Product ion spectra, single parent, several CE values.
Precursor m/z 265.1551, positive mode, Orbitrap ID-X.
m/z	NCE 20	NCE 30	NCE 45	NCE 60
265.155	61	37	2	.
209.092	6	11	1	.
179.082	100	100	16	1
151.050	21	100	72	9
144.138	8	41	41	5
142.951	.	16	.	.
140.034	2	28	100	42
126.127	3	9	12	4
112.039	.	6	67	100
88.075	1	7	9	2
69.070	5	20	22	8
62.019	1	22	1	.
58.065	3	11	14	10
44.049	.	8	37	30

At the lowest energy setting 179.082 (C9H11N2O2+) is the base peak; at the highest, 112.039 (C5H6NO2+) is.
{"adduct": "[M+H]+", "formula": "C14H20N2O3", "smiles": "c1cnc(C(=O)N2CCCOC(C(C)C)C2)c(O)c1"}
